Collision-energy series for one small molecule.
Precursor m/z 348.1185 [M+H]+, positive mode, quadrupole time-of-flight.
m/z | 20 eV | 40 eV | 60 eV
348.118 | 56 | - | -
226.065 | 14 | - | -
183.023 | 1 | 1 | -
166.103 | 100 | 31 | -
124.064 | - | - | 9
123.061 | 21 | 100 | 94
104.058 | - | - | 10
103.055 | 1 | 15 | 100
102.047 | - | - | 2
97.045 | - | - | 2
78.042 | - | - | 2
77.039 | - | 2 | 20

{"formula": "C17H18FN3O2S", "smiles": "CN(CCc1ccc(F)cc1)CC1=Nc2ccccc2S(=O)(=O)N1"}
